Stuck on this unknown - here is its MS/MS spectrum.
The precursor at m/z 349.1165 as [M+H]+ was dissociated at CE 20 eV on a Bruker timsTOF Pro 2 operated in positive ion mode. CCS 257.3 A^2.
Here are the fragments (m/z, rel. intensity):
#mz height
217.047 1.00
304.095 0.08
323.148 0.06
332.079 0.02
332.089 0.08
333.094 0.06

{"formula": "C18H15F3N2O2", "groups": "amide, benzene ring, pyrrolidine, aryl fluoride", "smiles": "NC(=O)C1CC(F)CN1C(=O)c1ccc(-c2ccc(F)cc2)cc1F", "name": "(2S,4R)-1-{3,4'-difluoro-[1,1'-biphenyl]-4-carbonyl}-4-fluoropyrrolidine-2-carboxamide"}
